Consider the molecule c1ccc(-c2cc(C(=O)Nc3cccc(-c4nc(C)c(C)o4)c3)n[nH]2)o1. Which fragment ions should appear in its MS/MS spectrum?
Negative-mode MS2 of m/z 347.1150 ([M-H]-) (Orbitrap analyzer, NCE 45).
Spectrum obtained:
peak(41.998, 143)
peak(64.019, 136)
peak(65.014, 139)
peak(68.014, 71)
peak(92.014, 999)
peak(133.041, 562)
peak(146.097, 74)
peak(211.088, 146)
